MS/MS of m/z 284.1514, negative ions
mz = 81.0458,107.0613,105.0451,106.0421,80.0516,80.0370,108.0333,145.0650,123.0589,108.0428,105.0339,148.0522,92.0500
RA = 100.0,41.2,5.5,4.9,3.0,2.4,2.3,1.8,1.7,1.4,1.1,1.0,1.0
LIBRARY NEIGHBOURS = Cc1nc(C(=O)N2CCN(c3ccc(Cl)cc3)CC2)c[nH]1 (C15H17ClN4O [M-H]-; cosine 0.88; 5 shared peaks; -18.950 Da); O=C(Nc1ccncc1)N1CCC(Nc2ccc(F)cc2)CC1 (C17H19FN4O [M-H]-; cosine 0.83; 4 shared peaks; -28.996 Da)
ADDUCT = [M-H]-
NEUTRAL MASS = 285.1590
FORMULA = C15H19N5O
PRECURSOR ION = C15H18N5O-
FRAGMENTS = 107.0613 C6H7N2-; 106.0421 C5H4N3-; 105.0451 C6H5N2-; 81.0458 C4H5N2-; 80.0516 C5H6N-
SMILES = c1cnc(N2CCN(C(=O)c3c[nH]c(C)n3)CC2)cc1C
INSTRUMENT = Bruker timsTOF Pro 2
COLLISION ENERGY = 60 eV
CCS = 177.6
